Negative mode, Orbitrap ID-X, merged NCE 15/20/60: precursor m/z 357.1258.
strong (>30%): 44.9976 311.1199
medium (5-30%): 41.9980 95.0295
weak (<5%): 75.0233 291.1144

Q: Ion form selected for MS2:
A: [M+HCOO]-
Q: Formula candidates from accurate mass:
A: C18H17FN2O2 (+0.6 ppm), C11H25N2O4PS (+1.1 ppm), C11H17FN8S (-1.6 ppm), C13H18ClFN6 (+3.4 ppm), C21H16N2O (+4.3 ppm); 21 CHNOPSFCl formulas within 5 ppm
Q: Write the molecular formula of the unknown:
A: C18H17FN2O2
Q: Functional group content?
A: amide; lactam; benzene ring; aryl fluoride
Q: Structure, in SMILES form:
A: O=C(NCC1CC(=O)N(c2ccccc2)C1)c1ccccc1F
